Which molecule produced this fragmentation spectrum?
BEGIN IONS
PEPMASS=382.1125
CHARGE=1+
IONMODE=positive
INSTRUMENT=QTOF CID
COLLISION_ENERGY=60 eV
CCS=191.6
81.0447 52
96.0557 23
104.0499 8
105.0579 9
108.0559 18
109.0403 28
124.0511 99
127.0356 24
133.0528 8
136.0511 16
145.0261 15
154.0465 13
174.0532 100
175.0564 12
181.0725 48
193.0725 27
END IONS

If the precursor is [M+H]+, then M = 382.1125 - 1.0073 = 381.1052 Da.
Elemental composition C16H14F3N5O3 (+0.9 ppm, RDBE 11), picked from 131 formulas within 10 ppm.
Reading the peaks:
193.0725 C8H9N4O2+, loss of C8H6F3NO
181.0725 C7H9N4O2+, loss of C9H6F3NO
174.0532 C8H7F3N+, loss of C8H8N4O3
154.0465 C8H6F2N+, loss of C8H9FN4O3
145.0261 C7H4F3+, loss of C9H11N5O3
127.0356 C7H5F2+, loss of C9H10FN5O3
104.0499 C7H6N+, loss of C9H9F3N4O3
Best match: 2-(1,3-dimethyl-2,6-dioxo-2,3,6,7-tetrahydro-1H-purin-7-yl)-N-[4-(trifluoromethyl)phenyl]acetamide (C16H14F3N5O3), SMILES Cn1c(=O)c2c(ncn2CC(=O)Nc2ccc(C(F)(F)F)cc2)n(C)c1=O
